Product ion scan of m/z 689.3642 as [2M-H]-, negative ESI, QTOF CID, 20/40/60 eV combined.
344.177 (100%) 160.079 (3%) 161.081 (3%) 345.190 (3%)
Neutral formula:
C22H23N3O
Which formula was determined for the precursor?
C44H45N6O2-
Annotate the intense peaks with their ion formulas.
344.177 C22H22N3O-
2D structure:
O=C(c1ccc2c(c1)CCC2)N1CCC(c2nc3ccccc3[nH]2)CC1
